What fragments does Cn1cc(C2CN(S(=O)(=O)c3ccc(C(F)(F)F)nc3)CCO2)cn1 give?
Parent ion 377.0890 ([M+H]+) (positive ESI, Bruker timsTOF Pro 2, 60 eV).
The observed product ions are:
# MAJOR
111.0554 [C5H7N2O+], 136.0870 [C7H10N3+], 109.0764 [C6H9N2+], 95.0605 [C5H7N2+], 107.0606 [C6H7N2+], 83.0603 [C4H7N2+], 146.0214 [C6H3F3N+]
# MODERATE
84.0441 [C4H6NO+], 80.0491 [C5H6N+], 105.0448 [C6H5N2+], 119.0603 [C7H7N2+], 109.0399 [C5H5N2O+], 166.0987, 121.0633, 126.0156, 68.0493 [C4H6N+]
Ion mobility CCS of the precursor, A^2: 186.0
